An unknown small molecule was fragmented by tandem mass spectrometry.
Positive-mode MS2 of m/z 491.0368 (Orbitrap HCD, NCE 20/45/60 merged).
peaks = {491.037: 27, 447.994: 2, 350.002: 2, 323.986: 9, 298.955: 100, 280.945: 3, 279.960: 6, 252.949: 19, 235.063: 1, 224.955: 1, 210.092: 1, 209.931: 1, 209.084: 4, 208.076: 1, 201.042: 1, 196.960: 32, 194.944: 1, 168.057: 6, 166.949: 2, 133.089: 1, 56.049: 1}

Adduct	[M+H]+
Formula	C22H20BrClN2O4
Smiles	COc1cc(Br)cc2cc(C(=O)N3CCN(c4ccc(C)c(Cl)c4)CC3)c(=O)oc12
